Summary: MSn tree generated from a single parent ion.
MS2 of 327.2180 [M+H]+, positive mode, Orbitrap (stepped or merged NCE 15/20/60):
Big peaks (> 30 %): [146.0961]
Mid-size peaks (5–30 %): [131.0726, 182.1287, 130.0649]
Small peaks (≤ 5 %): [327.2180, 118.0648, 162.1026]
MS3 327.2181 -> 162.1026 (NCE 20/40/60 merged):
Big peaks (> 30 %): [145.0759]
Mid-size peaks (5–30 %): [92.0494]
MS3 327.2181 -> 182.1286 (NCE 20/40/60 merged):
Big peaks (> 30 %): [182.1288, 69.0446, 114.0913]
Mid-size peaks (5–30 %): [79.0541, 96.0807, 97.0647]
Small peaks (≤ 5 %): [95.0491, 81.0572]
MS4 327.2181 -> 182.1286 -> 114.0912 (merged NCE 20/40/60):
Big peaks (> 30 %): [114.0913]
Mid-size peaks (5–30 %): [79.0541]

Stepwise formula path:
C19H27N4O+ -(C10H15NO)-> C9H12N3+
C19H27N4O+ -(C10H11N)-> C9H16N3O+ -(C3H4N2)-> C6H12NO+
Q: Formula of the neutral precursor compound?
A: C19H26N4O
Q: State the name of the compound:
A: rac-(1R,2R)-4-[(1H-imidazol-1-yl)methyl]-2-{[(1,2,3,4-tetrahydroquinolin-8-yl)methyl]amino}cyclopentan-1-ol
Q: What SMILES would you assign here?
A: OC1CC(Cn2ccnc2)CC1NCc1cccc2c1NCCC2
